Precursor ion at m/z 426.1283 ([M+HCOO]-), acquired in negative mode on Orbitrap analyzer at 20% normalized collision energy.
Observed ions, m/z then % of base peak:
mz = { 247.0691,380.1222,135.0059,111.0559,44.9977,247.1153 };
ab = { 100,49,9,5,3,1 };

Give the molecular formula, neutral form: C18H18F3N3O3
Structure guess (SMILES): Cc1ccc(NC(=O)N2CCN(C(=O)c3ccoc3C(F)(F)F)CC2)cc1
